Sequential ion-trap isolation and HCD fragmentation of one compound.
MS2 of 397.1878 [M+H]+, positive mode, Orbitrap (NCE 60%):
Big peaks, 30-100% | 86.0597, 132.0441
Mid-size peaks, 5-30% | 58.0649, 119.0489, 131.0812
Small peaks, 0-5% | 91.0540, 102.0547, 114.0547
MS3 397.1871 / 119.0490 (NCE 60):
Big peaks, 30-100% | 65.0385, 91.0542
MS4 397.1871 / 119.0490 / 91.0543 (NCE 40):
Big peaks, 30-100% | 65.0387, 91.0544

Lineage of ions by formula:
C21H25N4O4+, minus C13H18N4O3 gives C8H7O+, minus CO gives C7H7+
Candidate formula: C21H24N4O4. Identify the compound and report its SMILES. Cc1ccc(C(=O)Nc2cccc(CNC(=O)N3CCOC(C(N)=O)C3)c2)cc1.
